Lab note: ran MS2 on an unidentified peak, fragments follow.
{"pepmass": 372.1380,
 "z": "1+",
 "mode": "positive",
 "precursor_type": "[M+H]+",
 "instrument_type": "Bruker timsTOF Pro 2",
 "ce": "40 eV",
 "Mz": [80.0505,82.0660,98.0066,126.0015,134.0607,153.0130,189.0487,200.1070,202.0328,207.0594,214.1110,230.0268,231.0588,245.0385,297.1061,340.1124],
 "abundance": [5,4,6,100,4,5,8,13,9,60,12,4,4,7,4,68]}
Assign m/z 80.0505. C5H6N+. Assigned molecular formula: C19H21N3O3S. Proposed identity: 2-{1-[4-(methoxymethyl)-1,3-thiazole-5-carbonyl]piperidin-4-yl}-7-methyl-1,3-benzoxazole. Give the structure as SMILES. c1nc(COC)c(C(=O)N2CCC(c3nc4cccc(C)c4o3)CC2)s1.
